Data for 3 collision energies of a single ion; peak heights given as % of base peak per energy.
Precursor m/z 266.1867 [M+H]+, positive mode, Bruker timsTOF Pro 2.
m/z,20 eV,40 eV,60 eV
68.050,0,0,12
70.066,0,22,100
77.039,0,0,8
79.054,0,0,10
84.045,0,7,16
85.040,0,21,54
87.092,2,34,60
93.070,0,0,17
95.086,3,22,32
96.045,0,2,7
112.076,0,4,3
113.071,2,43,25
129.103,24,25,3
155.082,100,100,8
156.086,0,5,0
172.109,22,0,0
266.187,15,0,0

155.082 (C7H11N2O2+) rules the low-energy spectrum, and 70.066 (C4H8N+) rules the high-energy one.
Fragments: 172.109 C7H14N3O2+; 155.082 C7H11N2O2+; 129.103 C6H13N2O+; 113.071 C5H9N2O+; 95.086 C7H11+; 93.070 C7H9+; 87.092 C4H11N2+; 85.040 C3H5N2O+
Formula: C14H23N3O2
Smiles: CC(=O)NC1CCN(C(=O)NCC2=CCCCC2)C1
